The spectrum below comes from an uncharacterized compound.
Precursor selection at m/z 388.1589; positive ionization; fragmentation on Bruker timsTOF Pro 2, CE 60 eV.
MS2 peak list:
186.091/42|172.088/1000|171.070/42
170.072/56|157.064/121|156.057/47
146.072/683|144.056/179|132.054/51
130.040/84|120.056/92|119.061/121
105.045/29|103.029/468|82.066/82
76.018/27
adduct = [M+H]+
formula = C19H19F2N5O2
groups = amide; tertiary amine; aniline nitrogen; nitrile; benzene ring; pyridine; piperazine
smiles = N#Cc1ccnc(N2CCN(CC(=O)Nc3ccccc3OC(F)F)CC2)c1
